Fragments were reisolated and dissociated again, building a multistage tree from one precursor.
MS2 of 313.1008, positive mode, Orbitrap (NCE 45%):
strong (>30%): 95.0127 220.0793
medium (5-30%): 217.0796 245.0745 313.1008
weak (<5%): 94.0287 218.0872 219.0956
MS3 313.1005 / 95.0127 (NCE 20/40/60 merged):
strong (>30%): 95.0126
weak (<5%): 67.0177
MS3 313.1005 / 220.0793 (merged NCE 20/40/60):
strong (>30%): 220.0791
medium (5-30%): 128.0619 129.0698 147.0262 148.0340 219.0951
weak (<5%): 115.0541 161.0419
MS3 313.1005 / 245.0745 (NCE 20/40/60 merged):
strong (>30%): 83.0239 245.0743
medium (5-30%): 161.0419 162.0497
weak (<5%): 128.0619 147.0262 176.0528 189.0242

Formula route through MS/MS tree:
C17H17N2O2S+, minus C12H14N2S gives C5H3O2+
C17H17N2O2S+, minus C4H4O gives C13H13N2OS+
1. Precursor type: [M+H]+
2. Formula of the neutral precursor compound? C17H16N2O2S
3. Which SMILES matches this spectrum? Cc1ccc(-c2c(C)sc(=NC(=O)c3ccco3)n2C)cc1
